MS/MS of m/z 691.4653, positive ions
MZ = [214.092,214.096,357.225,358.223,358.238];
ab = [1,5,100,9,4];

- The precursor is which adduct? [2M+Na]+
- Candidate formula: C18H30N4O2
- Annotate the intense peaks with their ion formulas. 214.096 C12H12N3O+
- Substructures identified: urea, piperidine, imidazole
- Predicted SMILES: n1c(CCNC(=O)N2CCCC(COCC)C2)cn2c1CCCC2
- Instrument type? Bruker timsTOF Pro 2
- Which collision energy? 20/40/60 eV combined
- Collision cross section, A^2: 269.2
